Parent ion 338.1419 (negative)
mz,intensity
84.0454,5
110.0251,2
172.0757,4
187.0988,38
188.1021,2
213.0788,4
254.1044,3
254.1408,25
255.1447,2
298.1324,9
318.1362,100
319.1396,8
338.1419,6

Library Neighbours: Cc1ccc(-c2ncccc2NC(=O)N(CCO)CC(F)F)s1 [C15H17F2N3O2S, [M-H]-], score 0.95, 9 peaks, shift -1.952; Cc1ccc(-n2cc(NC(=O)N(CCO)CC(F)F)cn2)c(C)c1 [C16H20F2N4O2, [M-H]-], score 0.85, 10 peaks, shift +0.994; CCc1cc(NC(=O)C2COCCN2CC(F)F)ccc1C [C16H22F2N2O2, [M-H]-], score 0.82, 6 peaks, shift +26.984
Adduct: [M-H]-
Candidate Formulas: C10H20ClF2N9 (-1.9 ppm), C15H19F2N5O2 (-4.4 ppm), C12H22F5NO4 (+6.7 ppm); 41 CHNOPSFCl formulas within 10 ppm
Formula: C15H19F2N5O2
Fragments: 318.1362 C15H17FN5O2-, 298.1324 C15H16N5O2-, 254.1408 C14H16N5-, 187.0988 C10H11N4-, 84.0454 C4H6NO-
Groups: alcohol, urea, pyridine, pyrazole
Smiles: c1cc(NC(=O)N(CCO)CC(F)F)cnc1-n1nc(C)cc1C
Name: 3-(2,2-difluoroethyl)-1-[6-(3,5-dimethyl-1H-pyrazol-1-yl)pyridin-3-yl]-3-(2-hydroxyethyl)urea
Instrument: Bruker timsTOF Pro 2
Collision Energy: 20/40/60 eV combined
Ccs: 192.5
